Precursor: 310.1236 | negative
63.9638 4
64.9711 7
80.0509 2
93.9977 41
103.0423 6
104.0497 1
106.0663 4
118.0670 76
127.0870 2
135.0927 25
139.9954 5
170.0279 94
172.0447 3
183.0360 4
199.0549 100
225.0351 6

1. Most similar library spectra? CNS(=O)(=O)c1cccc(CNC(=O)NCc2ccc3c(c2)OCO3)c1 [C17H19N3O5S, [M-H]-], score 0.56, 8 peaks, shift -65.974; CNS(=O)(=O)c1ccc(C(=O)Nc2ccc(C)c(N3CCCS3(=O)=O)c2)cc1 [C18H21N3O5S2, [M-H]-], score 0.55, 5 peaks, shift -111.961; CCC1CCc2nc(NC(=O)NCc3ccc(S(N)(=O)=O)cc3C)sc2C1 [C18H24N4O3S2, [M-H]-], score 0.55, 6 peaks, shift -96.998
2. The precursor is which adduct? [M-H]-
3. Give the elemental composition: C14H21N3O3S
4. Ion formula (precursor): C14H20N3O3S-
5. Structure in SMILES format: CNS(=O)(=O)c1ccc(CNC(=O)NCC2CCC2)cc1
6. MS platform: Bruker timsTOF Pro 2
7. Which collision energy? 40 eV
8. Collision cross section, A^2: 176.8
